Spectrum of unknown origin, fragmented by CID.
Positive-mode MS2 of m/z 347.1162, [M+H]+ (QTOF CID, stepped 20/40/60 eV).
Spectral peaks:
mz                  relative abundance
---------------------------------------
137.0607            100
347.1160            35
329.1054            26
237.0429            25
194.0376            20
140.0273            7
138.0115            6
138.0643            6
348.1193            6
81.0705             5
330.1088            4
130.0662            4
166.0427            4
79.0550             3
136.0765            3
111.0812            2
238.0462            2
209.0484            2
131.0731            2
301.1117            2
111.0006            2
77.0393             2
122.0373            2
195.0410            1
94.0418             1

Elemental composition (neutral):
C18H19ClN2O3
Deduced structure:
O=C(NC1CCN(c2ccccc2Cl)C1=O)c1cc(C)c(CC)o1
Compound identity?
N-[1-(2-chlorophenyl)-2-oxopyrrolidin-3-yl]-5-ethyl-4-methylfuran-2-carboxamide
